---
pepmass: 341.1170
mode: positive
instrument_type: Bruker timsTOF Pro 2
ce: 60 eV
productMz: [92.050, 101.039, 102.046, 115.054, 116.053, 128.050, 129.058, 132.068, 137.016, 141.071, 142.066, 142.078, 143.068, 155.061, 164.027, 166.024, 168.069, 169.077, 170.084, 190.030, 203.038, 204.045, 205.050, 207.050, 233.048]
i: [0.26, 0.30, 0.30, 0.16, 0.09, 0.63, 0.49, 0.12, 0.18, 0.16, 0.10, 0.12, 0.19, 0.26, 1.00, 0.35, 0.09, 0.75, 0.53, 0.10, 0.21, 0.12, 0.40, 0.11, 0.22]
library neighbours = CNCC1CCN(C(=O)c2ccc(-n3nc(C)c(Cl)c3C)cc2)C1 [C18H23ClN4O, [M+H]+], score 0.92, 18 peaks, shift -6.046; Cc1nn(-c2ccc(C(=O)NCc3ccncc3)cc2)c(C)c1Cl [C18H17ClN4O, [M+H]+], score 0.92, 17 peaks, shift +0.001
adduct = [M+H]+
neutral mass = 340.1091
formula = C18H17ClN4O
fragments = 233.048 C12H10ClN2O+; 203.038 C11H8ClN2+; 170.084 C11H10N2+; 169.077 C11H9N2+; 168.069 C11H8N2+; 155.061 C10H7N2+; 92.050 C6H6N+
groups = amide; benzene ring; pyridine; pyrazole; aryl chloride
smiles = Cc1ccc(NC(=O)c2ccc(-n3nc(C)c(Cl)c3C)cc2)nc1
